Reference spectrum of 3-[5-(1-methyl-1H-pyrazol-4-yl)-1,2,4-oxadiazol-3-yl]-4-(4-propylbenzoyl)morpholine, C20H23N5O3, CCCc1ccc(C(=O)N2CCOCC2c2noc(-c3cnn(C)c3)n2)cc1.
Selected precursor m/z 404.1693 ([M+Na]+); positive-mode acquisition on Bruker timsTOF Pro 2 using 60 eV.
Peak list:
79.0511 ... 3%, 90.0479 ... 4%, 91.0530 ... 36%, 109.0386 ... 3%, 115.0540 ... 4%, 117.0701 ... 4%, 119.0833 ... 2%, 147.0794 ... 100%, 161.0886 ... 2%, 202.1041 ... 6%
